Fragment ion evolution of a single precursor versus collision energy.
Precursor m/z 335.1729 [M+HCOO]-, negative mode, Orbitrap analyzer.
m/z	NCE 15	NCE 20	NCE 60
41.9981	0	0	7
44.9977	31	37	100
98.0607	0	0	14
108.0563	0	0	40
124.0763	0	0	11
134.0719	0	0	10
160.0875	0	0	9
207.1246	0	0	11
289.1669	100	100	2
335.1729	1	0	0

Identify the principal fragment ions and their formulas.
289.1669 C15H21N4O2-, 207.1246 C10H15N4O-, 124.0763 C7H10NO-, 108.0563 C5H6N3-, 98.0607 C5H8NO-
What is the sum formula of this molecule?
C15H22N4O2
What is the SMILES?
Cc1nccc(NC2COCCC2NC(=O)C2CC2C)n1
